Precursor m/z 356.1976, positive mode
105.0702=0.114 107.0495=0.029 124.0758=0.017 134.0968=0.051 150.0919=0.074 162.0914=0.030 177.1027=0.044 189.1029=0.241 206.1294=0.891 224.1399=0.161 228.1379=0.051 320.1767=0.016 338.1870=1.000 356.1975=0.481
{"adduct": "[M+H]+", "formula": "C20H25N3O3", "fragments": "338.1870 C20H24N3O2+; 228.1379 C15H18NO+; 224.1399 C11H18N3O2+; 206.1294 C11H16N3O+; 189.1029 C11H13N2O+; 150.0919 C9H12NO+; 134.0968 C9H12N+; 105.0702 C8H9+", "name": "N-{[(1R,2R,4S)-4-(3-cyclopropyl-1,2,4-oxadiazol-5-yl)-2-hydroxycyclopentyl]methyl}-2-(2-methylphenyl)acetamide", "smiles": "Cc1ccccc1CC(=O)NCC1CC(c2nc(C3CC3)no2)CC1O", "instrument": "Bruker timsTOF Pro 2", "collision_energy": "20 eV", "ccs": "188.9"}
